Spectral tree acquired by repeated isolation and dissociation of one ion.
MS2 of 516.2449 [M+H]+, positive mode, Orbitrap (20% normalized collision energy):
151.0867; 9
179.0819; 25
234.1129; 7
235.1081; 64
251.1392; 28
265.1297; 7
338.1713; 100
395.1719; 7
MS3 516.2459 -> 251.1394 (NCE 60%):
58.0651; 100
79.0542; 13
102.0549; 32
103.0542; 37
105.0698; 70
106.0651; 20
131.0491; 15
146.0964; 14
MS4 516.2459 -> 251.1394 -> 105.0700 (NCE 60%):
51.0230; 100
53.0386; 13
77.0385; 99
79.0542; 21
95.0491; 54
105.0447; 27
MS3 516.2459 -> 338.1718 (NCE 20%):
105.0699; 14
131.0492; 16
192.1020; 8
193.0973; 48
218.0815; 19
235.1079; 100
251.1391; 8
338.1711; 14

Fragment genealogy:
C25H34N5O7+ -(C12H15N3O4)-> C13H19N2O3+ -(C5H10N2O3)-> C8H9+
C25H34N5O7+ -(C9H10N2O2)-> C16H24N3O5+
Assigned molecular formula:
C25H33N5O7
What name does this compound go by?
Asterinin D
Inferred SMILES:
CCC(NC(=O)CC(NC(=O)C(CO)NC(=O)C(CC)NC(=O)c1ccc[nH]1)c1ccccc1)C(=O)O
What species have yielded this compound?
Aster tataricus
